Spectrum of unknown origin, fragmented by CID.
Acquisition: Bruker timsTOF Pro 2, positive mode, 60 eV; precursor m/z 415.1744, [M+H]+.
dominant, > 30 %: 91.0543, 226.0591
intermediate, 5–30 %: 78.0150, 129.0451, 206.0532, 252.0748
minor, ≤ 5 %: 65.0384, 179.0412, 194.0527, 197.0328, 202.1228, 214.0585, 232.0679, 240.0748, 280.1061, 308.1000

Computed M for [M+H]+: 415.1744 - 1.0073 = 414.1671
At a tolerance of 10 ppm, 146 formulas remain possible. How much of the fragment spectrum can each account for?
C17H27FN6OS2 -0.1 ppm, 100%
C24H25ClF2N2 -0.7 ppm, 98%
C22H21F3N4O +0.9 ppm, 100%
C20H18N10O +1.5 ppm, 97%
C19H22F4N4O2 -1.8 ppm, 100%
Tied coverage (C22H21F3N4O / C19H22F4N4O2). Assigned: C22H21F3N4O | +0.9 ppm | RDBE 13
Fragment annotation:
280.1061 C14H13F3N3+, loss of C8H9NO
252.0748 C12H9F3N3+, loss of C10H13NO
226.0591 C10H7F3N3+, loss of C12H15NO
214.0585 C9H7F3N3+, loss of C13H15NO
197.0328 C9H4F3N2+, loss of C13H18N2O
129.0451 C8H5N2+, loss of C14H17F3N2O
91.0543 C7H7+, loss of C15H15F3N4O; benzyl/tropylium
These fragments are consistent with N-benzyl-1-[2-(trifluoromethyl)quinazolin-4-yl]piperidine-4-carboxamide, C22H21F3N4O (O=C(NCc1ccccc1)C1CCN(c2nc(C(F)(F)F)nc3ccccc23)CC1).
